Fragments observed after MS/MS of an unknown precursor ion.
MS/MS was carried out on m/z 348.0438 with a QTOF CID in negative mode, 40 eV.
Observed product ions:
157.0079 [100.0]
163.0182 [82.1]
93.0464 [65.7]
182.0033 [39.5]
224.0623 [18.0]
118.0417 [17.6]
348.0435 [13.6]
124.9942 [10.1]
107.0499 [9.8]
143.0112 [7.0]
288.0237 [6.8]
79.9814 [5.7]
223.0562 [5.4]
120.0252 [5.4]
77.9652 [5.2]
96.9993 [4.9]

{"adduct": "[M-H]-", "formula": "C13H11F4N3O2S", "smiles": "NS(=O)(=O)c1cccnc1NCc1ccc(F)cc1C(F)(F)F"}
